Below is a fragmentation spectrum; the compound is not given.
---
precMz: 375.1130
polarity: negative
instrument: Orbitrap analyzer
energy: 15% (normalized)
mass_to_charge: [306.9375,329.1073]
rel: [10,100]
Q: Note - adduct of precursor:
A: [M+HCOO]-
Q: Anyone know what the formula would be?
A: C16H18N4O2S
Q: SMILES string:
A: C=CCNC(=O)CNC(=O)c1cccc(-n2ccnc2SC)c1
